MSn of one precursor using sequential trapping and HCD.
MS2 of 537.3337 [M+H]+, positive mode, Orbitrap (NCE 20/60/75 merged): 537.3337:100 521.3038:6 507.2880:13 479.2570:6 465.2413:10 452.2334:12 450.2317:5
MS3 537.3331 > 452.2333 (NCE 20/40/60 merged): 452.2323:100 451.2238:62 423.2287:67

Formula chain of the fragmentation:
C33H41N6O+ -(C6H13)-> C27H28N6O+
FORMULA	C33H40N6O
SMILES	C1CN(C)CCN1c1ccc2nc(-c3ccc4nc(-c5cc(C(C)(C)C)c(O)c(C(C)(C)C)c5)[nH]c4c3)[nH]c2c1
